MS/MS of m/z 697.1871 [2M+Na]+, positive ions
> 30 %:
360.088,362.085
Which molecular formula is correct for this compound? C19H16ClN3O
MS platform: Bruker timsTOF Pro 2
Collision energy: 20 eV
Collision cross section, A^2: 252.6
